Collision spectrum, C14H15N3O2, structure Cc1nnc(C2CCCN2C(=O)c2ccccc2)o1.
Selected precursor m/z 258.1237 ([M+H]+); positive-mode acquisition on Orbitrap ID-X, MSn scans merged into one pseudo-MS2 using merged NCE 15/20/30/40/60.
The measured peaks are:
ions:
  51.023: 58  # C4H3+
  53.039: 6  # C4H5+
  77.039: 28  # C6H5+
  95.049: 72
  105.033: 100  # C7H5O+
  174.091: 41  # C11H12NO+
  189.066: 4
  258.124: 16  # C14H16N3O2+
